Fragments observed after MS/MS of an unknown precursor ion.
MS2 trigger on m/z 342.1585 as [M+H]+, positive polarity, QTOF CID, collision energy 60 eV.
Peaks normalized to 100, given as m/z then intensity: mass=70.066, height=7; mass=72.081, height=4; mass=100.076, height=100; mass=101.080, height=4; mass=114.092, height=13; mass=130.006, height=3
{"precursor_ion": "C16H25ClN3O3+", "fragments": "114.092 C6H12NO+; 100.076 C5H10NO+; 70.066 C4H8N+", "formula": "C16H24ClN3O3", "rdbe": "6", "smiles": "CCC(C)(COc1ncccc1Cl)NC(=O)C1COCCN1C", "name": "N-{1-[(3-chloropyridin-2-yl)oxy]-2-methylbutan-2-yl}-4-methylmorpholine-3-carboxamide"}
